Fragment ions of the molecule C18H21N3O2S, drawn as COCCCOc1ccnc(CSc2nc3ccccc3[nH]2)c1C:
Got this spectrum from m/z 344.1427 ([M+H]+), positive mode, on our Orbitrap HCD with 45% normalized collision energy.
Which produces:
strong (>30%): 154.032 [C7H8NOS+] 119.061 [C7H7N2+] 73.065 [C4H9O+] 226.090 [C11H16NO2S+] 45.034 [C2H5O+]
medium (5-30%): 168.048 [C8H10NOS+] 150.092 [C9H12NO+] 136.076 [C8H10NO+] 239.106 311.164 164.108 [C10H14NO+]
weak (<5%): 123.068 [C7H9NO+] 122.060 [C7H8NO+] 195.126 [C11H17NO2+] 135.105 [C9H13N+] 107.073 [C7H9N+] 266.130 238.098 198.059 106.065 [C7H8N+]
